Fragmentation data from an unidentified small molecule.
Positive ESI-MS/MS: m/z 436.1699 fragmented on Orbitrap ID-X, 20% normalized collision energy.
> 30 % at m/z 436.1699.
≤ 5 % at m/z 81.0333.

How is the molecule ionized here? [M+H]+. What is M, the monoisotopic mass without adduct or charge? 435.1617. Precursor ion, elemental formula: C24H26N3O3S+. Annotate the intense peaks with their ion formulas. 81.0333 C5H5O+. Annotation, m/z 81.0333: C5H5O+. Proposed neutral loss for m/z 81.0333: C19H21N3O2S. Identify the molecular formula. C24H25N3O3S. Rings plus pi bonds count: 14. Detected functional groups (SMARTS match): amide; methoxy; benzene ring; imidazole; thiazole. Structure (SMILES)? CCN(Cc1ccccc1)C(=O)Cc1csc2nc(-c3ccc(OC)c(OC)c3)cn12.
